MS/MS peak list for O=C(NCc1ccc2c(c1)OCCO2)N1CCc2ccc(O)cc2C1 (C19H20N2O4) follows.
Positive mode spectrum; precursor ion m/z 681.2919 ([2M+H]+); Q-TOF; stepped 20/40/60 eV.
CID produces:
[149.061, 36] [176.071, 60] [205.099, 8] [341.151, 100]
CCS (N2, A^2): 254.5
